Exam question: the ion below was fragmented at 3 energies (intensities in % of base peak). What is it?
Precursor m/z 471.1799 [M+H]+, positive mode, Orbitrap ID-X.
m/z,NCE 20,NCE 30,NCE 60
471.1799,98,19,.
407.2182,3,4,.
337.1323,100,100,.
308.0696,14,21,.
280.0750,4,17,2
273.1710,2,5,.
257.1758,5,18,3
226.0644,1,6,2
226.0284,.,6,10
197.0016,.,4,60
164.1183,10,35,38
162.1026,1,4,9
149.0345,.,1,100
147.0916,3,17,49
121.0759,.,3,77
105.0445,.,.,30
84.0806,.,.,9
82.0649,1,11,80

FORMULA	C22H26N6O4S
NAME	1-(1-{[5-(1H-PYRAZOL-5-YL)FURAN-2-YL]SULFONYL}PIPERIDINE-4-CARBONYL)-4-(PYRIDIN-2-YL)PIPERAZINE
SMILES	O=C(C1CCN(S(=O)(=O)c2ccc(-c3ccn[nH]3)o2)CC1)N1CCN(c2ccccn2)CC1
